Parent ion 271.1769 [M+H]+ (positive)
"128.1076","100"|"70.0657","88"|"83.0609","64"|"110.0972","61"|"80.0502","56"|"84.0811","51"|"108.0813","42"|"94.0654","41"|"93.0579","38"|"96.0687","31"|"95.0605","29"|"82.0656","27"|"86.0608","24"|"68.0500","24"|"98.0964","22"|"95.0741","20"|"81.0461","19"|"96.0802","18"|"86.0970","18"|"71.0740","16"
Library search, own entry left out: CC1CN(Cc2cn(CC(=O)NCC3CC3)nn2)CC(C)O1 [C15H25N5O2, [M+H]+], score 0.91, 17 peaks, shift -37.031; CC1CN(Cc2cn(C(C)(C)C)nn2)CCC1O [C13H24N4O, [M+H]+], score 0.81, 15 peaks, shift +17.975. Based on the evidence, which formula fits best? C12H22N4O3. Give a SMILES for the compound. CC1CN(Cc2cn(CC(O)CO)nn2)CC(C)O1. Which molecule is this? 3-(4-{[(2R,6S)-2,6-dimethylmorpholin-4-yl]methyl}-1H-1,2,3-triazol-1-yl)propane-1,2-diol. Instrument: Bruker timsTOF Pro 2. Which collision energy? 60 eV. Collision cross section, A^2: 168.0.
